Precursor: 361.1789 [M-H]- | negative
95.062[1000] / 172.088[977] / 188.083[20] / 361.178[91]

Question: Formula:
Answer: C20H22N6O
Question: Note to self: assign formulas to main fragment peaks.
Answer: 172.088 C10H10N3-; 95.062 C5H7N2-
Question: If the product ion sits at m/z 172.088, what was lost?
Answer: C10H11N3O
Question: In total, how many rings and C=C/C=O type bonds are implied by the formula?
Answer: 13
Question: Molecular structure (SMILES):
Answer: c1cc(NC(=O)c2ccc(-n3nc(C)cc3C)nc2)cnc1N1CCCC1
Question: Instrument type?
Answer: Bruker timsTOF Pro 2
Question: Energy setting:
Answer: 40 eV
Question: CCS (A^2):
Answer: 204.6
